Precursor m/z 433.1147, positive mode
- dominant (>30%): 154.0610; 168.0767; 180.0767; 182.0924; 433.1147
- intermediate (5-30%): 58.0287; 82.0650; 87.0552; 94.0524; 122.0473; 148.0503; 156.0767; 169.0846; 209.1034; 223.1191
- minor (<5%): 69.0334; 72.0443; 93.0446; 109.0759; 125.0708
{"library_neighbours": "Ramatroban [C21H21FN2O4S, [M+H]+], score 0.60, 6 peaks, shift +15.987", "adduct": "[M+H]+", "candidate_formulas": "C17H19F3N4O4S (-1.1 ppm), C14H25F5O5S2 (+2.5 ppm), C13H23Cl2FN6O5 (-3.9 ppm); 148 CHNOPSFCl formulas within 5 ppm", "formula": "C17H19F3N4O4S", "fragments": "209.1034 C9H13N4O2+; 182.0924 C8H12N3O2+; 180.0767 C8H10N3O2+; 169.0846 C7H11N3O2+; 168.0767 C7H10N3O2+; 156.0767 C6H10N3O2+; 154.0610 C6H8N3O2+; 122.0473 C6H6N2O+", "groups": "methoxy; sulfonamide; benzene ring; piperazine; pyrimidine; trifluoromethyl", "smiles": "COc1cc(N2CCN(S(=O)(=O)c3ccc(C(F)(F)F)cc3)CC2)nc(OC)n1", "instrument": "Orbitrap ID-X, MSn scans merged into one pseudo-MS2", "collision_energy": "NCE 20/40/60 merged"}
